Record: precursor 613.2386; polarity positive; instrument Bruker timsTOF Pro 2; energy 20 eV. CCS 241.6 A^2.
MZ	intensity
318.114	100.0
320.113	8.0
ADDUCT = [2M+Na]+
NEUTRAL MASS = 295.1242
FORMULA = C15H21NO3S
